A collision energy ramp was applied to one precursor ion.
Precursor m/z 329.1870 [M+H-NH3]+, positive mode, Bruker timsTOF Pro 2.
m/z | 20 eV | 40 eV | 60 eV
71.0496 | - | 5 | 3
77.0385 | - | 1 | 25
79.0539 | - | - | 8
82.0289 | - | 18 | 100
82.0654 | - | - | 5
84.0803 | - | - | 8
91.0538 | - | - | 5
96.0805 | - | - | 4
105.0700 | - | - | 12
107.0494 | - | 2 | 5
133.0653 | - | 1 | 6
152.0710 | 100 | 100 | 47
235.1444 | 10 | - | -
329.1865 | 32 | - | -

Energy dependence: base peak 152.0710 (C8H10NO2+) at low CE -> 82.0289 (C4H4NO+) at high CE.
fragments: 152.0710 C8H10NO2+, 105.0700 C8H9+, 82.0289 C4H4NO+, 77.0385 C6H5+
formula: C19H27N3O3
smiles: CC(=O)N1CCc2cc(C(=O)N3CCN(CC(C)(C)O)CC3)ccc21
